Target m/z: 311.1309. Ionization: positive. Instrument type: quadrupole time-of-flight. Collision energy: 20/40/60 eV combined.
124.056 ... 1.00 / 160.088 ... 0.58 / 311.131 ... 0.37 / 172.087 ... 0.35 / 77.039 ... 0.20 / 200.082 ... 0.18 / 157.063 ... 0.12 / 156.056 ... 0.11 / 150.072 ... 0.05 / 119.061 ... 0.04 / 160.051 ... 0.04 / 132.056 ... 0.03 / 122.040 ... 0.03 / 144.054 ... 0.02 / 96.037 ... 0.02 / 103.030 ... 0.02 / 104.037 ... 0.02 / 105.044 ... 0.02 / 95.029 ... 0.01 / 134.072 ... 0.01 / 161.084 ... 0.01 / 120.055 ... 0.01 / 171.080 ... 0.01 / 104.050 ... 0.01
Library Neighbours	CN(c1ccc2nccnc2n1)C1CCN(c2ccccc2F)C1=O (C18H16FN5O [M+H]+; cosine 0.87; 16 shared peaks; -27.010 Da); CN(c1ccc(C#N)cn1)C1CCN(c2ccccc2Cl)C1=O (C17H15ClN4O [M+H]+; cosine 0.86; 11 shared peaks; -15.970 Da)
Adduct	[M+H]+
Candidate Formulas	C9H17ClF2N8 (+1.1 ppm), C17H15FN4O (+2.0 ppm), C15H20FN2O2P (-3.3 ppm), C16H20ClFN2O (-3.9 ppm), C17H18N4S (-5.1 ppm); 39 CHNOPSFCl formulas within 10 ppm
Formula	C17H15FN4O
Groups	lactam, nitrile, benzene ring, pyridine, aryl fluoride
Smiles	CN(c1ccc(C#N)cn1)C1CCN(c2ccccc2F)C1=O
